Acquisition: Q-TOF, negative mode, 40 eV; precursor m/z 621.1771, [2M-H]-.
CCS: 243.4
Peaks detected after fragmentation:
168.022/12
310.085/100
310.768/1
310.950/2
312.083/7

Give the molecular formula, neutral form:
C15H18ClNO4
Main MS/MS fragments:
310.085 C15H17ClNO4-, 168.022 C8H7ClNO-
What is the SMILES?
c1ccc(C(=O)NCC2(C(=O)O)CCOCC2)c(C)c1Cl
